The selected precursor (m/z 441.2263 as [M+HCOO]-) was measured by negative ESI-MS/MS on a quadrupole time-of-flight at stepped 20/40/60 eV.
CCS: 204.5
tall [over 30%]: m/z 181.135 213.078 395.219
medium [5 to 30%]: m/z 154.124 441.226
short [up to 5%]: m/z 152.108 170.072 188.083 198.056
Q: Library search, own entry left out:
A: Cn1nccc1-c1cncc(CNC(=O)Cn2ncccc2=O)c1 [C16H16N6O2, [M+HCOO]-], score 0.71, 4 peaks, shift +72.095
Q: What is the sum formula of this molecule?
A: C21H28N6O2
Q: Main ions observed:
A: 395.219 C21H27N6O2-, 213.078 C11H9N4O-, 181.135 C10H17N2O-
Q: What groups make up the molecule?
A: amide; secondary amine; benzene ring; pyrimidine
Q: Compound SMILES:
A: CCNC(=O)C1(NCc2nnc3n(C)c(=O)c4cc(C)ccc4n23)CCCCC1
